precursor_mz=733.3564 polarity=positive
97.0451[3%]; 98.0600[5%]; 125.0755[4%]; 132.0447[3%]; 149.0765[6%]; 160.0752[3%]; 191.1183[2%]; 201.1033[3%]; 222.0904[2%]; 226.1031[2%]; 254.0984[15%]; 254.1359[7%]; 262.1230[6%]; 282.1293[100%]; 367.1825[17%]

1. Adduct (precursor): [2M+H]+
2. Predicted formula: C22H23FN2O2
3. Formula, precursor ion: C44H47F2N4O4+
4. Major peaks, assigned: 282.1293 C18H17FNO+, 262.1230 C18H16NO+, 160.0752 C10H10NO+, 149.0765 C10H10F+, 132.0447 C8H6NO+, 98.0600 C5H8NO+
5. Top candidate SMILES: O=C1CCCN1Cc1cccc(NC(=O)C2(c3cccc(F)c3)CCC2)c1
6. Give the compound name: 1-(3-fluorophenyl)-N-{3-[(2-oxopyrrolidin-1-yl)methyl]phenyl}cyclobutane-1-carboxamide
7. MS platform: Bruker timsTOF Pro 2
8. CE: 60 eV
9. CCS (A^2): 255.6
